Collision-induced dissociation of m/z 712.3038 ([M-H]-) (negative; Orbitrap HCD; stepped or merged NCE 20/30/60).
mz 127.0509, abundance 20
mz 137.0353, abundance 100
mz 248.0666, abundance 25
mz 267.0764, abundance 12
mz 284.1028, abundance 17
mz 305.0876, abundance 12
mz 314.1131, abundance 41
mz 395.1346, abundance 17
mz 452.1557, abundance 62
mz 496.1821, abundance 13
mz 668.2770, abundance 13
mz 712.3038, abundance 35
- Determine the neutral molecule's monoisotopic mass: 713.3133
- Neutral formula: C32H43N9O10
- Formula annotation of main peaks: 248.0666 C11H10N3O4-, 137.0353 C6H5N2O2-, 127.0509 C5H7N2O2-
- What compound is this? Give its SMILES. CC(=O)NC(CCCN=C(N)N)C(=O)NC(CCC(=O)O)C(=O)NC(C(=O)NC(Cc1ccccc1)C(=O)Nc1ccc([N+](=O)[O-])cc1)C(C)O
- Common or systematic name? RETF
